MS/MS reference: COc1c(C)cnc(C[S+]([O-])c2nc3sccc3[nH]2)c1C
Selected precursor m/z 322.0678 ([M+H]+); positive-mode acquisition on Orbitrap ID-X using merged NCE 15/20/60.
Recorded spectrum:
strong (>30%): 136.075 151.099 168.102 198.058
medium (5-30%): 108.080 120.080 121.088 122.096 150.091 180.048
weak (<5%): 93.070 111.001 154.973 165.024 181.056 322.068
